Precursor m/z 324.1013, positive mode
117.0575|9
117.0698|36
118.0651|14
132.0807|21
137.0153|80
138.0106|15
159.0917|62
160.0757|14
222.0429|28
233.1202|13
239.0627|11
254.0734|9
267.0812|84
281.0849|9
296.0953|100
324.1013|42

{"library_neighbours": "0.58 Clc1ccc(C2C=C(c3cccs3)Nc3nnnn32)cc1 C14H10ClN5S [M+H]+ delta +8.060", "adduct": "[M+H]+", "candidate_formulas": "C17H14ClN5 (+0.8 ppm), C6H17Cl2F2N9 (-3.7 ppm), C8H20Cl2FN5O3 (+4.0 ppm); 36 CHNOPSFCl formulas within 5 ppm", "formula": "C17H14ClN5", "smiles": "Cc1ccc(C2C=C(c3ccc(Cl)cc3)Nc3nnnn32)cc1", "instrument": "Orbitrap ID-X", "collision_energy": "NCE 20%"}
